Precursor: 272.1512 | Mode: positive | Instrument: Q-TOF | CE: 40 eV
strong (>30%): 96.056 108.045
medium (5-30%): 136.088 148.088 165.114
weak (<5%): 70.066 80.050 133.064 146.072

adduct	[M+H]+
neutral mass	271.1433
formula	C14H17N5O
rdbe	9
groups	amide; pyrrolidine
smiles	Cc1[nH]ccc1C(=O)N1CCCC1c1ccc(N)nn1
name	6-[1-(2-methyl-1H-pyrrole-3-carbonyl)pyrrolidin-2-yl]pyridazin-3-amine
